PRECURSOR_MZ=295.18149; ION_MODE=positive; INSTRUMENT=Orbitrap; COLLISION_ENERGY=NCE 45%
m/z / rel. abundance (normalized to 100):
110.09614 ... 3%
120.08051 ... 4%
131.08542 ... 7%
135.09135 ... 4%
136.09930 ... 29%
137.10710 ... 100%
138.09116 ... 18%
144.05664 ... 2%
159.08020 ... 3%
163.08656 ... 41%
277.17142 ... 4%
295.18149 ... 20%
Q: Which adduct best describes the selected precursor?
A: [M+H]+
Q: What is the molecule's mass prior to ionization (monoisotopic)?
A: 294.1732
Q: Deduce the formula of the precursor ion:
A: C19H23N2O+
Q: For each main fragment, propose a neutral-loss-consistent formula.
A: 163.08656 C9H11N2O+, 137.10710 C8H13N2+, 136.09930 C8H12N2+
Q: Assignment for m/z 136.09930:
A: C8H12N2+
Q: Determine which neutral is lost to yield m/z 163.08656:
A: C10H12
Q: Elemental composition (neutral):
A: C19H22N2O
Q: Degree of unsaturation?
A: 10
Q: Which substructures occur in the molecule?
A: amide; benzene ring; pyridine
Q: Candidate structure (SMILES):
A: Cc1cc(C)c(NC(=O)C2CC2c2ccccc2C)c(C)n1
